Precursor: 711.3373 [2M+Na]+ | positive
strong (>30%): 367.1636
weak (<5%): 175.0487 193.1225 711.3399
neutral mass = 344.1736
formula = C19H24N2O4
fragments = 367.1636 C19H24N2NaO4+, 175.0487 C7H8N2NaO2+
smiles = CCOc1ccc(C(C)NC(=O)c2coc(C3CC3)n2)cc1OCC
instrument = Bruker timsTOF Pro 2
collision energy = stepped 20/40/60 eV
ccs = 271.5
